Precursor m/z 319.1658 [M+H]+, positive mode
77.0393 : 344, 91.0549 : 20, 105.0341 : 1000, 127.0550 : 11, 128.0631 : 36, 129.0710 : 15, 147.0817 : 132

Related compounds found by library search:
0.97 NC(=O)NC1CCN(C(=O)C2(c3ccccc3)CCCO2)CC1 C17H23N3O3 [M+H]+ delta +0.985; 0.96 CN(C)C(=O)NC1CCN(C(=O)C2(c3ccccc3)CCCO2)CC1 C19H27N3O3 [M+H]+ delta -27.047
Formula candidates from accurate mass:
C10H22N8O2S (-0.4 ppm), C17H22N2O4 (+1.8 ppm), C15H27O5P (-3.4 ppm), C17H25ClF2O (+7.3 ppm); 33 CHNOPSFCl formulas within 10 ppm
Empirical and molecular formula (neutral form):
C17H22N2O4
Formula, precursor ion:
C17H23N2O4+
What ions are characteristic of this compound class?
77.0393 = phenyl
What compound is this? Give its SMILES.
C(CN1CN(C(=O)C2(c3ccccc3)CCCO2)CC1=O)OC
Which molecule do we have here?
3-(2-methoxyethyl)-1-(2-phenyloxolane-2-carbonyl)imidazolidin-4-one
Instrument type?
Bruker timsTOF Pro 2
Collision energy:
60 eV
CCS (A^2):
174.8
